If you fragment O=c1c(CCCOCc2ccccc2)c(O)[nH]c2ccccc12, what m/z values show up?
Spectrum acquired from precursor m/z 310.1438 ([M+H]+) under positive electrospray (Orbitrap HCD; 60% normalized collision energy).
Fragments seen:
55.0176 36
65.0382 26
91.0539 999
120.0441 43
146.0598 37
174.0550 584
184.0757 31
202.0863 121
